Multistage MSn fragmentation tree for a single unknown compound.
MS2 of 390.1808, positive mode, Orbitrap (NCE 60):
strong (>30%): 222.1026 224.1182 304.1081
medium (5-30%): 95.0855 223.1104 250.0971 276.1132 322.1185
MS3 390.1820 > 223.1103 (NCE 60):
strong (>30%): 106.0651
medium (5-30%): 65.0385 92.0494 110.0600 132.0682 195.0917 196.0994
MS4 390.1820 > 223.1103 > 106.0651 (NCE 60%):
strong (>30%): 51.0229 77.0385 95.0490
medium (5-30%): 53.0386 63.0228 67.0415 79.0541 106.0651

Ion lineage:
C23H24N3O3+ -(C9H11O3)-> C14H13N3+ -(C7H5N2)-> C7H8N+
Q: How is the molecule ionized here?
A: [M+H]+
Q: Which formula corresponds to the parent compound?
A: C23H23N3O3
Q: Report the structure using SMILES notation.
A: CC1=CCC(C(=O)O)C(C(=O)Nc2ccc(-c3cn4cccc(C)c4n3)cc2)C1
